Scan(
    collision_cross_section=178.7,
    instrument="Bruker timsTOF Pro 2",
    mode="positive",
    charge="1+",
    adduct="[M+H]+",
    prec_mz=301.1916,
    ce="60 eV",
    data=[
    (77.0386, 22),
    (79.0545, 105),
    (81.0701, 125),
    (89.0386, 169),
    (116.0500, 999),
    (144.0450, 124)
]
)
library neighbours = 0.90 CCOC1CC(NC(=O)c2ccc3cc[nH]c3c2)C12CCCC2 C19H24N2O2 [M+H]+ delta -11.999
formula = C18H24N2O2
fragments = 144.0450 C9H6NO+; 116.0500 C8H6N+; 81.0701 C6H9+; 79.0545 C6H7+
smiles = CC(C)OC1CC(NC(=O)c2cccc3cc[nH]c23)C1(C)C
